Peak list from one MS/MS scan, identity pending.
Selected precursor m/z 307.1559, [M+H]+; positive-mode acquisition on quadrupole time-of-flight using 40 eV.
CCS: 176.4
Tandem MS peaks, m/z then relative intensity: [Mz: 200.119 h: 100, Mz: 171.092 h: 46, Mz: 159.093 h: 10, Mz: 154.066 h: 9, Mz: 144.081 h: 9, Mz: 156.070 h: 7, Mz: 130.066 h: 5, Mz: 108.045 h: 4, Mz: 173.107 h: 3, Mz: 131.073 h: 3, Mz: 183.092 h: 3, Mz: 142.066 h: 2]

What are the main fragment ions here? 200.119 C12H14N3+; 173.107 C11H13N2+; 171.092 C11H11N2+; 159.093 C10H11N2+; 156.070 C10H8N2+; 154.066 C11H8N+; 108.045 C6H6NO+
What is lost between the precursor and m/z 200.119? C6H5NO
Formula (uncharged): C18H18N4O
Substructures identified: amide; benzene ring; pyrazole
Annotation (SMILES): Cc1cc[nH]c1C(=O)N1CCc2c(cnn2-c2ccccc2)C1
